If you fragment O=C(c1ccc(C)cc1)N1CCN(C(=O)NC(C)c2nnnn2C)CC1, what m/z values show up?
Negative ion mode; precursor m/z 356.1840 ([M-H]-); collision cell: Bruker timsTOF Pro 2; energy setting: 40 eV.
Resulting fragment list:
tall: 134.0616 [C8H8NO-]; 203.1192 [C12H15N2O-]. medium: 91.0551 [C7H7-]; 160.0762 [C10H10NO-].
Collision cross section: 194.8
